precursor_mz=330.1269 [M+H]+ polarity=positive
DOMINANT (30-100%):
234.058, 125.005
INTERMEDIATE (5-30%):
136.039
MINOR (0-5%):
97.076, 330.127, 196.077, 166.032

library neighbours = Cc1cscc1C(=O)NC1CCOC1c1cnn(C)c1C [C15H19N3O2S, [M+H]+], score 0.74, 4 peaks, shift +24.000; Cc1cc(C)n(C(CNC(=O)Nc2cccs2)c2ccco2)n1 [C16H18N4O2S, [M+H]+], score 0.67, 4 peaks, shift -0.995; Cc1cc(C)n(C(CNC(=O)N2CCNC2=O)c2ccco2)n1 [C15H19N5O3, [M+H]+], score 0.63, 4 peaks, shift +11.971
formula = C17H19N3O2S
fragments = 234.058 C12H12NO2S+; 136.039 C7H6NO2+; 125.005 C6H5OS+
smiles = Cc1csc(C(=O)NCC(c2ccco2)n2nc(C)cc2C)c1
instrument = Orbitrap ID-X
collision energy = NCE 20
